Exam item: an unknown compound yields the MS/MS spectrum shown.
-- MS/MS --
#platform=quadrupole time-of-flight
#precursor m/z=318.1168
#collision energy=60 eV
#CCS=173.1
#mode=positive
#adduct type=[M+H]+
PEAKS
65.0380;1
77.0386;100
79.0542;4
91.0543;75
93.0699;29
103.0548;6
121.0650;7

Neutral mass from [M+H]+: 318.1168 - 1.0073 = 317.1095 Da.
Taking C17H19NO3S from the 47 candidates at 10 ppm (+3.0 ppm error, RDBE 9).
With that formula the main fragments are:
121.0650 C8H9O+, loss of C9H11NO2S
103.0548 C8H7+, loss of C9H13NO3S
93.0699 C7H9+, loss of C10H11NO3S
91.0543 C7H7+, loss of C10H13NO3S; benzyl/tropylium
79.0542 C6H7+, loss of C11H13NO3S
77.0386 C6H5+, loss of C11H15NO3S; phenyl
Bond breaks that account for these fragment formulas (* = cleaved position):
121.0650 *Cc1ccc(CO)cc1
103.0548 *Cc1ccc(C*)cc1
The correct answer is 3-({[4-(hydroxymethyl)phenyl]methyl}(methyl)amino)-2,3-dihydro-1lambda6-benzothiophene-1,1-dione, C17H19NO3S, SMILES CN(Cc1ccc(CO)cc1)C1CS(=O)(=O)c2ccccc21.
